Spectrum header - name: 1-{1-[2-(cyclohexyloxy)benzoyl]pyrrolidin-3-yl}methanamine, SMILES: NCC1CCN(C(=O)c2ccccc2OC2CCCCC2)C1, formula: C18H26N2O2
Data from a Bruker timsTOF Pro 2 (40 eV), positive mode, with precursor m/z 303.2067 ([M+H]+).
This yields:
mz=84.0820, i=224, label=C5H10N+ / mz=93.0345, i=55, label=C6H5O+ / mz=101.1082, i=437, label=C5H13N2+ / mz=121.0292, i=1000, label=C7H5O2+ / mz=185.0968, i=41, label=C13H13O+
